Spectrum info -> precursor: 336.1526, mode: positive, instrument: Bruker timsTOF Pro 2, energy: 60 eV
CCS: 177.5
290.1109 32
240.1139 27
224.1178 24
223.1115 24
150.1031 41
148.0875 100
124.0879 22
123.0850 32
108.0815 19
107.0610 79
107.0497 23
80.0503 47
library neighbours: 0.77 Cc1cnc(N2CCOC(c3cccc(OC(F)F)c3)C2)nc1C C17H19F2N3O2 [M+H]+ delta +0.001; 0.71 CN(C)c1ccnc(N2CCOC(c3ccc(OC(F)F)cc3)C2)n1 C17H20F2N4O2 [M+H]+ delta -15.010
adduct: [M+H]+
formula: C17H19F2N3O2
smiles: Cc1cnc(N2CCOC(c3ccc(OC(F)F)cc3)C2)nc1C
name: 2-[4-(difluoromethoxy)phenyl]-4-(4,5-dimethylpyrimidin-2-yl)morpholine
